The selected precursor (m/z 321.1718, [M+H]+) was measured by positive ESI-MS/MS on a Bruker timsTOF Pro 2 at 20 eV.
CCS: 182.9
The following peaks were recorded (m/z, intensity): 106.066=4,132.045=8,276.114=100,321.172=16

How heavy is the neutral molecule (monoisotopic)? 320.1637
Which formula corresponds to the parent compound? C19H20N4O
Write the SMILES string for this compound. CCNCc1ccccc1NC(=O)c1cccc(-n2cccn2)c1
